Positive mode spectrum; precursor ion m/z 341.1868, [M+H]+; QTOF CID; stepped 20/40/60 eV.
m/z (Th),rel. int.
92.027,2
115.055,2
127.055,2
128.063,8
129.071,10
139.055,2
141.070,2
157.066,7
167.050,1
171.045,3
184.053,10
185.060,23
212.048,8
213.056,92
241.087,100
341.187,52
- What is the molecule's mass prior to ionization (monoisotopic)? 340.1787
- Formula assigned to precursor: C20H25N2O3+
- Peak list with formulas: 241.087 C15H13O3+; 213.056 C13H9O3+; 185.060 C12H9O2+; 184.053 C12H8O2+; 157.066 C11H9O+
- Empirical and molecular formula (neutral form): C20H24N2O3
- double_bond_equivalents: 10
- Putative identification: 1-{1-[2-(2-ethoxyphenoxy)benzoyl]pyrrolidin-3-yl}methanamine
- Canonical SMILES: CCOc1ccccc1Oc1ccccc1C(=O)N1CCC(CN)C1
